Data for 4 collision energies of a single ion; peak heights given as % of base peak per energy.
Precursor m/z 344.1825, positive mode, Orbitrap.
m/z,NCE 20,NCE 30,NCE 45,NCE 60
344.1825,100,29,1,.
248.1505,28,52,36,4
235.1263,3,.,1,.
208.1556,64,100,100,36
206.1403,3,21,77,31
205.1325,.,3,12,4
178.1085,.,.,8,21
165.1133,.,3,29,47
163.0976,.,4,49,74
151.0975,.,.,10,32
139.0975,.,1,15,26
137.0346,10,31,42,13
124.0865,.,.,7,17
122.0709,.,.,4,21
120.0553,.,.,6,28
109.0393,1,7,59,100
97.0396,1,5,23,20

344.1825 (C16H22N7O2+) dominates at low energy and 109.0393 (C5H5N2O+) at high energy.
1. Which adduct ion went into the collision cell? [M+H]+
2. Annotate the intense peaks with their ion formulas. 248.1505 C12H18N5O+; 208.1556 C10H18N5+; 206.1403 C10H16N5+; 178.1085 C8H12N5+; 165.1133 C8H13N4+; 163.0976 C8H11N4+; 151.0975 C7H11N4+; 139.0975 C6H11N4+
3. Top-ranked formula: C16H21N7O2
4. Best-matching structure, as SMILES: C1CN(c2ccc(N(C)C)nn2)CCN1C(=O)COc1ncccn1
